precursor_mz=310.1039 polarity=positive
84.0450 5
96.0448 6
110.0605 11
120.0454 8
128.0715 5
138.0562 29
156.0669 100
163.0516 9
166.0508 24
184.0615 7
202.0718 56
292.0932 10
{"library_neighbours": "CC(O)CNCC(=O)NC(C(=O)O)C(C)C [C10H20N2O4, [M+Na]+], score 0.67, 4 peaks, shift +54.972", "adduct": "[M+H]+", "neutral_mass": "309.0961", "candidate_formulas": "C14H19N3OS2 (-1.1 ppm), C13H15N3O6 (+1.7 ppm), C12H24NO2PS2 (-6.4 ppm); 49 CHNOPSFCl formulas within 10 ppm", "formula": "C13H15N3O6", "fragments": "292.0932 C13H14N3O5+; 163.0516 C8H7N2O2+; 156.0669 C7H10NO3+; 138.0562 C7H8NO2+; 110.0605 C6H8NO+", "smiles": "CC(O)(CNC(=O)CCc1nc(-c2ccco2)no1)C(=O)O", "instrument": "Bruker timsTOF Pro 2", "collision_energy": "20/40/60 eV combined", "ccs": "171.0"}
